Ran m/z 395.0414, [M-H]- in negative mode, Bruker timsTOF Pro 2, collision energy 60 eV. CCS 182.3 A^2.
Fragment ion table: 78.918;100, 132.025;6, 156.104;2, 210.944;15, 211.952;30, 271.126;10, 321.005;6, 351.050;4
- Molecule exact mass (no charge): 396.0485
- Proposed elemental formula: C17H18BrFN2O3
- Main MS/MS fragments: 351.050 C16H17BrFN2O-; 321.005 C14H11BrFN2O-; 271.126 C16H16FN2O-; 211.952 C8H4BrFN-; 132.025 C8H3FN-; 78.918 Br-
- Can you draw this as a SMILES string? O=C(O)CCC1CCCN(C(=O)c2cc3c(F)cc(Br)cc3[nH]2)C1
